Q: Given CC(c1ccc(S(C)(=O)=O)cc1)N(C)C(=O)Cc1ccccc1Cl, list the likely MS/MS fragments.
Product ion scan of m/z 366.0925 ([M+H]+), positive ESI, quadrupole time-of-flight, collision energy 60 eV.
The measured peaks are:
{77.0389, 30}
{91.0548, 39}
{93.0706, 19}
{103.0550, 34}
{104.0623, 12}
{121.0659, 53}
{125.0161, 100}
CCS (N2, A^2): 188.1
